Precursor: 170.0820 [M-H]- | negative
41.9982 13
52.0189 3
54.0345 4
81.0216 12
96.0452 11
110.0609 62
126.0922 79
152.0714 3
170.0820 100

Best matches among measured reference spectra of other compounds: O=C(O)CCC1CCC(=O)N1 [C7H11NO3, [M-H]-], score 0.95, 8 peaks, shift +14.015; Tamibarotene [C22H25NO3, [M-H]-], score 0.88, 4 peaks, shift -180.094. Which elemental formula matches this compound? C8H13NO3. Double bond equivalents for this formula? 3. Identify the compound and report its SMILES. CC1(CCC(=O)O)CCC(=O)N1. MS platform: Orbitrap ID-X. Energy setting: merged NCE 20/30/60.
